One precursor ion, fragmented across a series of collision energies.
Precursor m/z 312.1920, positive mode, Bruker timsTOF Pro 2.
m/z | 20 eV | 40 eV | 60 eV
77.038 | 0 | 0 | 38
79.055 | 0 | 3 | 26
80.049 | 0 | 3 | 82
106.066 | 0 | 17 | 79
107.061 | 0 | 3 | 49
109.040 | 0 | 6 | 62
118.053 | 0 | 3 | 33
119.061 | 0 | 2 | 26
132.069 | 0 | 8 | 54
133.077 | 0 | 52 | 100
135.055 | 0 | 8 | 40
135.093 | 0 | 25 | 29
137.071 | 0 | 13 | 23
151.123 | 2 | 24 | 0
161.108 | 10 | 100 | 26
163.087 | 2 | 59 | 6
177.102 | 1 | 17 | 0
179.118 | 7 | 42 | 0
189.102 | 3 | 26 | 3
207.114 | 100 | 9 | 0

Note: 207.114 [C11H15N2O2+] is the top peak at low CE, replaced by 133.077 [C8H9N2+] once the energy is high.
{"adduct": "[M+H]+", "fragments": "207.114 C11H15N2O2+; 189.102 C11H13N2O+; 179.118 C10H15N2O+; 177.102 C10H13N2O+; 163.087 C9H11N2O+; 161.108 C10H13N2+; 151.123 C9H15N2+; 137.071 C7H9N2O+", "formula": "C15H25N3O4", "smiles": "CCn1cc(C(=O)N(C)CC(O)CO)c(C2CCOCC2)n1", "name": "N-[(2S)-2,3-dihydroxypropyl]-1-ethyl-N-methyl-3-(oxan-4-yl)-1H-pyrazole-4-carboxamide"}
